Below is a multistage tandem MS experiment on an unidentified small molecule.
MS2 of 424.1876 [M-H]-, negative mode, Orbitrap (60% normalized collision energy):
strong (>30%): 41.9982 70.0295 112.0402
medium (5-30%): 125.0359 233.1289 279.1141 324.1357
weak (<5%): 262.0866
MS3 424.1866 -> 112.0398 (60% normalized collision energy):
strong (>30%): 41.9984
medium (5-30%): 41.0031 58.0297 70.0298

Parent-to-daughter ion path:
C23H26N3O5- -(C18H20N2O3)-> C5H6NO2-
Formula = C23H27N3O5
Smiles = C1CC(=O)NC(=O)C1N1Cc2c(C#CCCCNC(=O)OC(C)(C)C)cccc2C1=O
Name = tert-Butyl (5-(2-(2,6-dioxopiperidin-3-yl)-1-oxoisoindolin-4-yl)pent-4-yn-1-yl)carbamate
